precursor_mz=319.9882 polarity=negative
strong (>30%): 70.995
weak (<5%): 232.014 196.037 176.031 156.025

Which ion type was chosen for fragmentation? [M-H]-. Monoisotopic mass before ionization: 320.9950. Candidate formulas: C13H5ClFN3O4 (+0.7 ppm), C11H7ClF3N3OS (+1.3 ppm), C8H9Cl2N7OS (-3.6 ppm); 35 CHNOPSFCl formulas within 5 ppm. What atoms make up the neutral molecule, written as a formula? C11H7ClF3N3OS. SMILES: Cc1nnsc1C(=O)Nc1cc(C(F)(F)F)ccc1Cl. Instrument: Orbitrap ID-X. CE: 60% (normalized).
